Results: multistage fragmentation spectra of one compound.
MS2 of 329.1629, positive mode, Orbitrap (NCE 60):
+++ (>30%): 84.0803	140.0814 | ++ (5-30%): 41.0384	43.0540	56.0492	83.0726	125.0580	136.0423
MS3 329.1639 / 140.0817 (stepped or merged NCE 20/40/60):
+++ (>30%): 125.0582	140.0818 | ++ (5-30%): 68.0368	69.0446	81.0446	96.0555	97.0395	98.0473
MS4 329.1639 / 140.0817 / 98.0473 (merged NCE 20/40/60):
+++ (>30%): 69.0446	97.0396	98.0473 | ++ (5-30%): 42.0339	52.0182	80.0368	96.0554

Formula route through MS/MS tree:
C14H25N4O3S+, minus C8H15NO2S gives C6H10N3O+, minus C2H4N gives C4H6N2O+
So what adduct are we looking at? [M+H]+. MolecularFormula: C14H24N4O3S. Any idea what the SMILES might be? CCCS(=O)(=O)N1CCCC(Oc2nccnc2N(C)C)C1.
